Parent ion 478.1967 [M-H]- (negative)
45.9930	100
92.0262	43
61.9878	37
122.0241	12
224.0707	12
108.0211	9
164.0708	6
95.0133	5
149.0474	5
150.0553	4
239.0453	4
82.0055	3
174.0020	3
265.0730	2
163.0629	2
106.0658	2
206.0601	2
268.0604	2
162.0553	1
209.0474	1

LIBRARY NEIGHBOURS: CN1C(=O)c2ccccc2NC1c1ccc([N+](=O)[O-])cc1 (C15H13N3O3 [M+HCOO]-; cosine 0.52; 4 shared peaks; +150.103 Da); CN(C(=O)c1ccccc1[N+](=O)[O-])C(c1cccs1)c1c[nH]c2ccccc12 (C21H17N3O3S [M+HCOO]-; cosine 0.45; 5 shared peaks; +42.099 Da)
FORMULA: C26H29N3O6
PRECURSOR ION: C26H28N3O6-
CLASS: Pyridines and derivatives / Hydropyridines
SMILES: COC(=O)C1=C(C)NC(C)=C(C(=O)OCCN(C)Cc2ccccc2)C1c1cccc([N+](=O)[O-])c1
NAME: Nicardipine
INSTRUMENT: Orbitrap ID-X
COLLISION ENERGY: NCE 60
